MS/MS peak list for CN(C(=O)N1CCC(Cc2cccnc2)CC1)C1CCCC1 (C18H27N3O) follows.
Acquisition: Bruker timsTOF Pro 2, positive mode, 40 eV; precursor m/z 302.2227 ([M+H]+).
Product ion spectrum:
# > 30 %
92.0498 [C6H6N+] 203.1189 [C12H15N2O+]
# 5–30 %
106.0655 [C7H8N+] 118.0660 [C8H8N+] 130.0658 [C9H8N+] 131.0733 [C9H9N+] 132.0813 [C9H10N+] 145.0892 [C10H11N+] 146.0970 [C10H12N+] 158.0977 [C11H12N+] 160.1127 [C11H14N+]
# ≤ 5 %
117.0575 [C8H7N+]
